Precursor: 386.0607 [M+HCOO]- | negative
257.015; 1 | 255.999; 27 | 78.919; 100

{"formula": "C15H20BrNO3", "fragments": "255.999 C10H11BrNO2-; 78.919 Br-", "diagnostic_ions": "78.919 = bromide", "smiles": "COc1cc(Br)cc(CNC(=O)CC2(O)CCCC2)c1", "instrument": "Bruker timsTOF Pro 2", "collision_energy": "40 eV", "ccs": "180.8"}
